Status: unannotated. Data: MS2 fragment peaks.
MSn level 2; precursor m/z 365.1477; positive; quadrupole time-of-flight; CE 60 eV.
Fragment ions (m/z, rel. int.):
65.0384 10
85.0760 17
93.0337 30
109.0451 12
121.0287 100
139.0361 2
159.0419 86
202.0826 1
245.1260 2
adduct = [M+H]+
neutral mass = 364.1399
formula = C19H19F3N2O2
smiles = O=C(c1ccccc1O)N1CCN(Cc2ccc(C(F)(F)F)cc2)CC1
